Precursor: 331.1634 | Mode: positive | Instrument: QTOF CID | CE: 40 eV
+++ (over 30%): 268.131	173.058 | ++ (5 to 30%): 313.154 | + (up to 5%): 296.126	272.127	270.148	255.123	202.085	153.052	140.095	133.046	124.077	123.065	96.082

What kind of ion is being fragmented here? [M+H]+
Formula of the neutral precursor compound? C16H21F3N2O2
Propose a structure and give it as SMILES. Cc1cc(CN2CCCC(O)(CC(N)=O)C2)ccc1C(F)(F)F
